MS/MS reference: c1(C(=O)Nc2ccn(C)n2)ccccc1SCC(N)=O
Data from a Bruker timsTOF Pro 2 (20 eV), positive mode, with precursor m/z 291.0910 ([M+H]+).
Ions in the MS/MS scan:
big peaks (above 30% of base peak): 152.0172 [C7H6NOS+], 98.0720 [C4H8N3+], 166.0329 [C8H8NOS+]
mid-size peaks (5-30%): 232.0550 [C11H10N3OS+], 137.0063 [C7H5OS+], 256.0552 [C13H10N3OS+], 194.0278 [C9H8NO2S+], 230.0758 [C12H12N3S+], 291.0923 [C13H15N4O2S+]
small peaks (below 5%): 151.0222 [C8H7OS+], 110.0721, 273.0814 [C13H13N4OS+], 274.0655 [C13H12N3O2S+], 124.0512 [C5H6N3O+]
Ion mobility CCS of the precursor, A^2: 162.5
